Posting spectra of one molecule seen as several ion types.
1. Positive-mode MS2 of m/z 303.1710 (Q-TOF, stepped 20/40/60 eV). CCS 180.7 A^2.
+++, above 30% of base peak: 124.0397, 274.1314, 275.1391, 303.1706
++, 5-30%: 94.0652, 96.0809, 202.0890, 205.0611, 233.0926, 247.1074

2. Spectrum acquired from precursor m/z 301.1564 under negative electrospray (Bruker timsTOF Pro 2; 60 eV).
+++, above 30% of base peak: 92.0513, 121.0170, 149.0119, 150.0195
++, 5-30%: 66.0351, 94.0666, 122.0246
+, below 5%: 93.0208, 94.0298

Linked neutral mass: 302.1637 from 303.1710 as [M+H]+, 302.1637 from 301.1564 as [M-H]-
Formula	C17H22N2O3
Fragments	from the [M+H]+ precursor, 275.1391 C15H19N2O3+; 274.1314 C15H18N2O3+; 233.0926 C12H13N2O3+; 96.0809 C6H10N+; 94.0652 C6H8N+
Smiles	O=C(Nc1ccc(OCC)c(OCC)c1)C1(C#N)CCCC1
